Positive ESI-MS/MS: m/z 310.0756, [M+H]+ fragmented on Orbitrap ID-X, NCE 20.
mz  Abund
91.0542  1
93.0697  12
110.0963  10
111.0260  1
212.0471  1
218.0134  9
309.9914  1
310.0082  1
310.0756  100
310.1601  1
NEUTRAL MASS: 309.0687
PRECURSOR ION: C16H18Cl2NO+
FRAGMENTS: 218.0134 C9H10Cl2NO+, 110.0963 C7H12N+, 93.0697 C7H9+
FORMULA: C16H17Cl2NO
SMILES: O=C(CCc1ccc(Cl)cc1Cl)N1C2C=CCC1CC2
